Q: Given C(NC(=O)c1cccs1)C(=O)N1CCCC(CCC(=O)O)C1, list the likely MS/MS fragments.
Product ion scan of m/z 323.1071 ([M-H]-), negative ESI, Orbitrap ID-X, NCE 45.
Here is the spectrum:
|m/z (Th)|RA|
|:---|:---|
|156.1030|1.00|
|82.9959|0.61|
|165.9970|0.39|
|195.1141|0.33|
|41.9983|0.13|
|122.0071|0.11|
|99.0200|0.06|
|177.1035|0.06|
